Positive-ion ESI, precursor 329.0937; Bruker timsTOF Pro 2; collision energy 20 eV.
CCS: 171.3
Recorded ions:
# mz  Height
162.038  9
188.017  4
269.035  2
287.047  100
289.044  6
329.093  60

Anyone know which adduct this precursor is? [M+H]+. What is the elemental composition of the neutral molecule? C15H15F3N2OS. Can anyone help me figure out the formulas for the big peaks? 287.047 C12H10F3N2OS+, 188.017 C10H6NOS+. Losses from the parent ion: C3H6 (propene) to 287.047. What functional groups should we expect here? amide; benzene ring; thiazole; trifluoromethyl. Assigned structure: c1nc(-c2ccc(C(=O)N(CC(F)(F)F)C(C)C)cc2)cs1.
